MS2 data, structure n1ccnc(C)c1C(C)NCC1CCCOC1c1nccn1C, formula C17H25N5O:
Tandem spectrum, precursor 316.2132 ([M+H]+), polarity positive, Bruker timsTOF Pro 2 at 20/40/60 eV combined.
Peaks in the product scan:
-----
(316.214,100) = C17H26N5O+
(167.118,87) = C9H15N2O+
(121.076,70) = C7H9N2+
(179.118,58) = C10H15N2O+
(111.056,13) = C5H7N2O+
(150.103,12) = C8H12N3+
(93.045,9) = C5H5N2+
(149.108,9) = C9H13N2+
(107.061,7) = C6H7N2+
(83.061,6) = C4H7N2+
(95.061,5) = C5H7N2+
(97.065,4) = C6H9O+
(96.068,3) = C5H8N2+
(133.076,3) = C8H9N2+
(123.090,3) = C7H11N2+
(120.068,3) = C7H8N2+
-----
Collision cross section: 175.3
